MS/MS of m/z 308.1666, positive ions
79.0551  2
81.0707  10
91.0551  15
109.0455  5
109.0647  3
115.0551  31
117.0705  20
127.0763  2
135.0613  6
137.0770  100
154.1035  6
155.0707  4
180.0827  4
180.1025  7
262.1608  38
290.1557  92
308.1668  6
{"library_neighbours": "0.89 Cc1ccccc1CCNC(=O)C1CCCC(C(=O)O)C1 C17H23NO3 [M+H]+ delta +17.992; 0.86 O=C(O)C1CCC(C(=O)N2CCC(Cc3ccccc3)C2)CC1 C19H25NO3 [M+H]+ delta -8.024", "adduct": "[M+H]+", "neutral_mass": "307.1584", "formula": "C17H22FNO3", "fragments": "290.1557 C17H21FNO2+; 262.1608 C16H21FNO+; 180.1025 C10H14NO2+; 154.1035 C9H13FN+; 137.0770 C9H10F+; 135.0613 C9H8F+; 109.0455 C7H6F+; 81.0707 C6H9+", "diagnostic_ions": "109.0455 = fluorobenzyl", "smiles": "Cc1cc(F)ccc1CCNC(=O)C1CCCC(C(=O)O)C1", "name": "3-{[2-(4-fluoro-2-methylphenyl)ethyl]carbamoyl}cyclohexane-1-carboxylic acid", "instrument": "Bruker timsTOF Pro 2", "collision_energy": "20/40/60 eV combined", "ccs": "170.8"}
